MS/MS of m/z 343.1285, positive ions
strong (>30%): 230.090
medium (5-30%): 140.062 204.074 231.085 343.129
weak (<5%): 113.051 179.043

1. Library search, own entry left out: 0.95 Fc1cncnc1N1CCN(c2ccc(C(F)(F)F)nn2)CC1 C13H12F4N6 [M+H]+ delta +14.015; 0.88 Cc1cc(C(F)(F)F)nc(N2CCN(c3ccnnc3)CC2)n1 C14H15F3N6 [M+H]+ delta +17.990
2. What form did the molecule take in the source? [M+H]+
3. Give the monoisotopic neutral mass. 342.1216
4. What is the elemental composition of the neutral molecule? C14H14F4N6
5. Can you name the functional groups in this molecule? piperazine; pyrimidine; trifluoromethyl; aryl fluoride
6. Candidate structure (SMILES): Cc1cc(C(F)(F)F)nc(N2CCN(c3ncncc3F)CC2)n1
7. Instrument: Orbitrap ID-X
8. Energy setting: NCE 45%
